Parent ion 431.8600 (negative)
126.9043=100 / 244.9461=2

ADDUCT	[M-H]-
NEUTRAL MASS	432.8672
FORMULA	C9H9I2NO3
CLASS	Carboxylic acids and derivatives
NP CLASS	Amino acids and Peptides; Small peptides
GROUPS	carboxylic acid, phenol, primary amine, benzene ring
SMILES	NC(Cc1cc(I)c(O)c(I)c1)C(=O)O
NAME	3,5-Diiodo-L-tyrosine
REPORTED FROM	Homo sapiens
INSTRUMENT	Orbitrap ID-X
COLLISION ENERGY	60% (normalized)
